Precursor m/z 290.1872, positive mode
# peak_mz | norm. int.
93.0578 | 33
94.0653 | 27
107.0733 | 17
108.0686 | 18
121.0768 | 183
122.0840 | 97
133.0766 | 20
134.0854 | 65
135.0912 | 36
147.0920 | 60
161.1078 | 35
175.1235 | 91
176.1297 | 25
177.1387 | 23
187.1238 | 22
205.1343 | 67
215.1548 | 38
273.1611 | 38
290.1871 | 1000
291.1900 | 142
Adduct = [M+H]+
Neutral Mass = 289.1790
Formula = C16H23N3O2
Fragments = 273.1611 C16H21N2O2+, 215.1548 C14H19N2+, 205.1343 C12H17N2O+, 175.1235 C11H15N2+, 147.0920 C9H11N2+, 134.0854 C8H10N2+, 122.0840 C7H10N2+, 121.0768 C7H9N2+
Rdbe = 7
Groups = amide; pyridine; piperidine
Smiles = Cc1cc(N2CCC(C3OCCC3C(N)=O)CC2)ccn1
Instrument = Bruker timsTOF Pro 2
Collision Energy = 40 eV
Ccs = 171.5
